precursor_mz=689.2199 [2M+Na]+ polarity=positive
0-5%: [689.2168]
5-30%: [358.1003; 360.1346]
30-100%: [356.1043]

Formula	C16H19N3O3S
Instrument	Bruker timsTOF Pro 2
Collision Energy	20 eV
Ccs	252.6
